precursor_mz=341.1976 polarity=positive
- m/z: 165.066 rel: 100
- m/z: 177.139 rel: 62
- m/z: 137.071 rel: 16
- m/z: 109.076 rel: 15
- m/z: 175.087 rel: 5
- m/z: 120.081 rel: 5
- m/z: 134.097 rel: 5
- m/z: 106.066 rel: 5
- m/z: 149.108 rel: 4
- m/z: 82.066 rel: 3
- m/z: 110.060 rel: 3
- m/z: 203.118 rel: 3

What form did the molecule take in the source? [M+H]+. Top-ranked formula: C19H24N4O2. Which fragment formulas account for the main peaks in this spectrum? 177.139 C11H17N2+; 175.087 C10H11N2O+; 165.066 C8H9N2O2+; 137.071 C7H9N2O+; 109.076 C6H9N2+. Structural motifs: aniline nitrogen, urea, benzene ring, pyridine. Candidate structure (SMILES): n1(C)ccc(C)c(NC(=O)N2CCCN(c3ccccc3)CC2)c1=O. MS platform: Bruker timsTOF Pro 2. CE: stepped 20/40/60 eV. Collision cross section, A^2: 176.6.
